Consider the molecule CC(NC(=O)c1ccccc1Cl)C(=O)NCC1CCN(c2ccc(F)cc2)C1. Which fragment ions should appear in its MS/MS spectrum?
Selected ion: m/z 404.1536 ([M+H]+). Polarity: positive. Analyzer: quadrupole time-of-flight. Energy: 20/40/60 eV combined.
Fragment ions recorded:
+++ (> 30 %) at m/z 138.9951	404.1545 [C21H24ClFN3O2+].
++ (5–30 %) at m/z 195.1297 [C11H16FN2+]	178.1032 [C11H13FN+]	182.0373	111.0000 [C6H4Cl+]	210.0321 [C10H9ClNO2+].
+ (≤ 5 %) at m/z 176.0875 [C11H11FN+].
